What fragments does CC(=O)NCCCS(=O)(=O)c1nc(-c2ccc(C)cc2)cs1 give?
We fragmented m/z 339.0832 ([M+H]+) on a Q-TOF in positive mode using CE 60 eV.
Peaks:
HIGH [above 30% of base peak]: 105.0702; 134.0191; 159.0145; 174.0377; 176.0537
MID [5-30%]: 100.0759; 115.0546; 116.0618; 130.0661; 147.0270; 148.0345; 149.0427; 158.0070; 172.0225; 173.0295; 222.0045
LOW [below 5%]: 103.0546; 122.0279; 140.0502; 161.0091
